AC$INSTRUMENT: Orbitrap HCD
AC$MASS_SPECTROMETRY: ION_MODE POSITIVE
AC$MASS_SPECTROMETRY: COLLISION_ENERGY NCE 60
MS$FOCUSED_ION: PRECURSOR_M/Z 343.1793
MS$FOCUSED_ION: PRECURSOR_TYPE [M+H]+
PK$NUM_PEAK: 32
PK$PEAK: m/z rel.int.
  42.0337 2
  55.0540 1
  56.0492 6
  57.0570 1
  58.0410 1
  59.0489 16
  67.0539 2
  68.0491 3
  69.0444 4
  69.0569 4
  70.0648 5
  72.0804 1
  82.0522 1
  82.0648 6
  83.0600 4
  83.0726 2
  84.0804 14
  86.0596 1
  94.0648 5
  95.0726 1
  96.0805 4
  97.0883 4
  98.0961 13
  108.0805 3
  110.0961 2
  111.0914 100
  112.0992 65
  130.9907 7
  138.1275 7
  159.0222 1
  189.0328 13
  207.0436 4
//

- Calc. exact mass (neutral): 342.1726
- Formula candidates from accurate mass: C13H28FN2O5P (+0.1 ppm), C15H26N4O3S (-1.6 ppm), C14H30O7S (+2.3 ppm), C15H23F5N2O (-3.0 ppm), C23H22N2O (-3.5 ppm); 21 CHNOPSFCl formulas within 5 ppm
- Write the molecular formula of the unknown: C15H26N4O3S
- Formula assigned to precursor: C15H27N4O3S+
- Label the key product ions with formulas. 189.0328 C6H9N2O3S+; 138.1275 C9H16N+; 130.9907 C3H3N2O2S+; 112.0992 C6H12N2+; 111.0914 C6H11N2+; 98.0961 C6H12N+; 84.0804 C5H10N+; 59.0489 C3H7O+
- Count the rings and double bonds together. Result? 5
- 2D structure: COCCn1cc(S(=O)(=O)N2CC(N3CCCC3)CC2C)cn1
